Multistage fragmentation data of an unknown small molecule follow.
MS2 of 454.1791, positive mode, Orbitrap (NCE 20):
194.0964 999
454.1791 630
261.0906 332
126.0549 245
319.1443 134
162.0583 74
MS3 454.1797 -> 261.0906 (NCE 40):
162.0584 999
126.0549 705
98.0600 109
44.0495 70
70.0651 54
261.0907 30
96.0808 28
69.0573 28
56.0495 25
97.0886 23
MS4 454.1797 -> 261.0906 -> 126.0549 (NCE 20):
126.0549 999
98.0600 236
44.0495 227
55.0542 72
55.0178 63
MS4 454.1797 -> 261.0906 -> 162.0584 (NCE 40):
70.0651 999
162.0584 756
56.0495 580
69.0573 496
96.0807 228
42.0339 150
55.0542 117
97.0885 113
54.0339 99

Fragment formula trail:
C24H28N3O4S+ -(C14H11N)-> C10H17N2O4S+ -(C4H9NO2S)-> C6H8NO2+
C24H28N3O4S+ -(C14H11N)-> C10H17N2O4S+ -(C4H5NO2)-> C6H12NO2S+
What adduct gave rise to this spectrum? [M+H]+
Formula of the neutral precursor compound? C24H27N3O4S
Annotated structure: O=C(NCCN1CCS(=O)(=O)CC1)C1CC(=O)N(c2ccc3c(c2)Cc2ccccc2-3)C1
